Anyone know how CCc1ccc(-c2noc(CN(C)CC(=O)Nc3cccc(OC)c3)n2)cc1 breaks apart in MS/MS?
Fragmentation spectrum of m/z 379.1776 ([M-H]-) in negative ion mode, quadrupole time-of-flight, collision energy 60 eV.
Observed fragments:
80.027 2
107.038 100
122.060 35
134.025 9
148.040 2
Collision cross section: 209.5
